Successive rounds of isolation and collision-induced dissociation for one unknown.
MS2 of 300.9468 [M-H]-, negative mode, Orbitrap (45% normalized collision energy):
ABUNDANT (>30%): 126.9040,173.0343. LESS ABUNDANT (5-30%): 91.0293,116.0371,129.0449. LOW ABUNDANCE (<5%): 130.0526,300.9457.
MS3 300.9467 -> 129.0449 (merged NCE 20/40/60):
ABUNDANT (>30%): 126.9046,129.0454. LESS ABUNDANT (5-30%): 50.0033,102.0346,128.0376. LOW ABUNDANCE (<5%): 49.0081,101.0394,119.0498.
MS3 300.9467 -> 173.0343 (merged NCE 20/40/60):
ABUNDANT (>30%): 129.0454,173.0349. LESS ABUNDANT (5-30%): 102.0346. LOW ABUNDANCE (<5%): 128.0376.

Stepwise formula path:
C9H6IN2O2- -(CHIO2)-> C8H5N2-
C9H6IN2O2- -(HI)-> C9H5N2O2-
1. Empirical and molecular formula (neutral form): C9H7IN2O2
2. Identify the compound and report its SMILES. COC(=O)c1cc2[nH]ncc2cc1I
